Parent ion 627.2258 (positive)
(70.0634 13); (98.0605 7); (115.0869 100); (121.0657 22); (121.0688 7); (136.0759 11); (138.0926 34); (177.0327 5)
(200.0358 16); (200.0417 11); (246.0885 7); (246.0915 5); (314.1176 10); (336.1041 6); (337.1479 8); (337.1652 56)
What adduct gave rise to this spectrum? [2M+H]+. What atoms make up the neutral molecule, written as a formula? C13H19N3O4S. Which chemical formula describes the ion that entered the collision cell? C26H39N6O8S2+. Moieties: lactam; sulfonamide; pyrrolidine; furan. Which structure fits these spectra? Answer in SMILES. O=C1CCC(CNS(=O)(=O)N2CCCC2c2ccco2)N1. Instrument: Bruker timsTOF Pro 2. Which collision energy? 40 eV. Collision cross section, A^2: 229.8.
